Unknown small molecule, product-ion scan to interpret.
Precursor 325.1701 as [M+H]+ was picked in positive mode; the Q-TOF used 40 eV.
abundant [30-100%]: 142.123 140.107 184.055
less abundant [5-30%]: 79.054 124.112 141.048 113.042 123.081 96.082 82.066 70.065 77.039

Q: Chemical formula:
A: C15H24N4O2S
Q: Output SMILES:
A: CC(C)c1nnc(CNC(=O)N2CCCC2C2CCCO2)s1
